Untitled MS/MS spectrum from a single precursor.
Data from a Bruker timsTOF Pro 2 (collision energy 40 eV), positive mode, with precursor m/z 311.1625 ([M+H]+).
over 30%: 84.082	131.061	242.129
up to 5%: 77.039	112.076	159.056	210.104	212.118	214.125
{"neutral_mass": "310.1542", "formula": "C16H18N6O", "rdbe": "11", "smiles": "O=C(Cc1ccc2[nH]ncc2c1)N1CCCC1Cn1ccnn1"}
